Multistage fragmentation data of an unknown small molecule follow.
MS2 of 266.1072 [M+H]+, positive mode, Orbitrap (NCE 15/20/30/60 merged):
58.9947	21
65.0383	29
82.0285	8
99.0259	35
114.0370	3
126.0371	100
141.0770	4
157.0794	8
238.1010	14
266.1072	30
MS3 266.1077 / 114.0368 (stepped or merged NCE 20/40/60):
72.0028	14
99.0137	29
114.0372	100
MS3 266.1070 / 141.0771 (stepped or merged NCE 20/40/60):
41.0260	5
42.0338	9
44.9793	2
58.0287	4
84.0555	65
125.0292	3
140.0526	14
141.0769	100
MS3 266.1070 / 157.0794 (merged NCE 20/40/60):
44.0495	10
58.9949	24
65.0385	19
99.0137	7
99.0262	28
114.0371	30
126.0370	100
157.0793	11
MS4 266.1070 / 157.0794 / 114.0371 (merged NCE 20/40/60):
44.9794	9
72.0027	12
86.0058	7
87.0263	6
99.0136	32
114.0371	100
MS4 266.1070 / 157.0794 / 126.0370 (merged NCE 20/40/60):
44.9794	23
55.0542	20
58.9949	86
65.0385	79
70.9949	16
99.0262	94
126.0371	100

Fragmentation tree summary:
C11H16N5OS+, minus C6H8N4O gives C5H8NS+
C11H16N5OS+, minus C6H7NS gives C5H9N4O+
C11H16N5OS+, minus C4H3N3O gives C7H13N2S+, minus C2H5N gives C5H8NS+
C11H16N5OS+, minus C4H3N3O gives C7H13N2S+, minus CH5N gives C6H8NS+
{"formula": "C11H15N5OS", "smiles": "CCc1cnc(CN(C)C(=O)c2cnnn2C)s1", "name": "N-[(5-ethyl-1,3-thiazol-2-yl)methyl]-N,1-dimethyl-1H-1,2,3-triazole-5-carboxamide"}
